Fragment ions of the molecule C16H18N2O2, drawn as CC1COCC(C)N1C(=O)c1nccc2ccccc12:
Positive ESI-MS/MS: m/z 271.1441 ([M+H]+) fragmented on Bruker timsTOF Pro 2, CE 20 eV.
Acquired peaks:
• 128.0500 : 818 C9H6N+
• 155.0611 : 62 C10H7N2+
• 156.0449 : 509 C10H6NO+
• 213.1028 : 206 C13H13N2O+
• 271.1447 : 1000 C16H19N2O2+
